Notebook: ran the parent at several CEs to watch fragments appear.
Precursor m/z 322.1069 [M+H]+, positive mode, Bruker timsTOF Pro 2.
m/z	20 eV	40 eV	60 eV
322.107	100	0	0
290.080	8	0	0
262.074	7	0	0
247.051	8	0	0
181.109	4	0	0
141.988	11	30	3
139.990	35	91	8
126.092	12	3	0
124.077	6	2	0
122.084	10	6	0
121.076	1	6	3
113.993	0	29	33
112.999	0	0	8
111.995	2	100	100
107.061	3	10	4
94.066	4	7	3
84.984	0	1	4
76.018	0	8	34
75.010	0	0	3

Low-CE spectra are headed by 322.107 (C14H17ClN5O2+); high-CE spectra are headed by 111.995 (C5H3ClN+).
What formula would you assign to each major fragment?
139.990 C6H3ClNO+; 122.084 C7H10N2+; 111.995 C5H3ClN+; 76.018 C5H2N+
Candidate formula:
C14H16ClN5O2
SMILES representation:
COC1CN(C(=O)c2cncc(Cl)c2)CC1c1cn(C)nn1
